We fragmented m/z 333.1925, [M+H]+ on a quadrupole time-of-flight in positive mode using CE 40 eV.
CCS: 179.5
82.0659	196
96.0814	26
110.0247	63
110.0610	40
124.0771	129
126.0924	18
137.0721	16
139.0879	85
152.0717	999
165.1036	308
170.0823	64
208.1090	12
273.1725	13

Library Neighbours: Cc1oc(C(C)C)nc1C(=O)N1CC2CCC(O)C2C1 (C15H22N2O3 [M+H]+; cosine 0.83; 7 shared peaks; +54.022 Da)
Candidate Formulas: C17H24N4O3 (+1.2 ppm), C12H24F4N4O2 (+5.1 ppm), C11H26F2N4O5 (-5.7 ppm), C15H21FN8 (-6.3 ppm), C17H29FO3S (+9.3 ppm); 26 CHNOPSFCl formulas within 10 ppm
Formula: C17H24N4O3
Fragments: 165.1036 C9H13N2O+, 152.0717 C8H10NO2+, 82.0659 C5H8N+
Groups: amide, piperidine
Smiles: Cc1nnc(C2CCCN(C(=O)c3nc(C(C)C)oc3C)C2C)o1
